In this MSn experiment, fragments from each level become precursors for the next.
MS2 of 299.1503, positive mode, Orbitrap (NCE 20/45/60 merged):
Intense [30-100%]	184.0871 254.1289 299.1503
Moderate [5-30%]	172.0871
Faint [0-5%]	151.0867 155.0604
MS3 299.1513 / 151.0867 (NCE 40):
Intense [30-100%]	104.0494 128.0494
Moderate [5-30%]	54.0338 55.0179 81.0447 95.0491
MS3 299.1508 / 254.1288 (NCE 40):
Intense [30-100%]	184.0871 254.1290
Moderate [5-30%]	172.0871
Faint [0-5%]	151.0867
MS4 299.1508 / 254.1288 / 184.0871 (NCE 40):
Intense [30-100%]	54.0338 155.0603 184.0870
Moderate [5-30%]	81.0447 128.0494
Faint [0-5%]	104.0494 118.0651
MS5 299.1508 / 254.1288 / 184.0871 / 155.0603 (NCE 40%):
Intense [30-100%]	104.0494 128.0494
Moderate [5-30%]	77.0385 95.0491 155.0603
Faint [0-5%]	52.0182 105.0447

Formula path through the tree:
C16H19N4O2+, minus CH3NO gives C15H16N3O+, minus C4H6O gives C11H10N3+, minus CH3N gives C10H7N2+
adduct: [M+H]+
formula: C16H18N4O2
smiles: n1c(N2CCC(O)(C(N)=O)CC2)ccnc1-c1ccccc1
